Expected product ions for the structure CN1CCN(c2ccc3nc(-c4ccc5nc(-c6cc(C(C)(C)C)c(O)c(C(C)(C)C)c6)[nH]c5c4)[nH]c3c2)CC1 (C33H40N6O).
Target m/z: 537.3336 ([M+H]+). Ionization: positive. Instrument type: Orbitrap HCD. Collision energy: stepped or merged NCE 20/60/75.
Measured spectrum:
strong (>30%): 537.3337 [C33H41N6O+]
medium (5-30%): 507.2880 [C31H35N6O+] 452.2334 [C27H28N6O+] 465.2413 [C28H29N6O+] 521.3038 [C32H37N6O+] 479.2570 [C29H31N6O+]
weak (<5%): 450.2317 [C28H28N5O+]
